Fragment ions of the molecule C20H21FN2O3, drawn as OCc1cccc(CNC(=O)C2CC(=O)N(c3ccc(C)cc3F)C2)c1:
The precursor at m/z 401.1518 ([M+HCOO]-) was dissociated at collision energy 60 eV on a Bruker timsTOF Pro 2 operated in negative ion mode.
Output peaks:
98.0252 999 C4H4NO2-
107.0488 24 C7H7O-
132.0440 29 C8H6NO-
134.0623 88
160.0772 199 C10H10NO-
162.0559 22 C9H8NO2-
188.0699 39 C11H10NO2-
188.0751 24
190.0499 39
190.0918 31 C11H11FN2-
200.0677 22
218.0817 78 C12H12NO3-
